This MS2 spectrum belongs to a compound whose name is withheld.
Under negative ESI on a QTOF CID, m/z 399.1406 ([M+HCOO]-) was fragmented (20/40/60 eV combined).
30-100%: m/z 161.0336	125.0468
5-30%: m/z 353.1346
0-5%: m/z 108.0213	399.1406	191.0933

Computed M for [M+HCOO]-: 399.1406 - 44.9982 = 354.1424
formula_candidates=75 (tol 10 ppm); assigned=C15H17F3N6O; error=+2.3 ppm; rdbe=9
Annotated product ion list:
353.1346 C15H16F3N6O-, loss of formic acid from the adduct (CH2O2)
161.0336 C6H4F3N2-, loss of C10H14N4O3
125.0468 C4H5N4O-, loss of C12H13F3N2O2
Each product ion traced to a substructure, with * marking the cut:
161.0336 *N(*)c1ccnc(C(F)(F)F)c1
125.0468 *n1cnc(C(N)=O)c1N
Note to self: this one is NC(=O)c1ncn(C2CCN(c3ccnc(C(F)(F)F)c3)CC2)c1N, C15H17F3N6O.
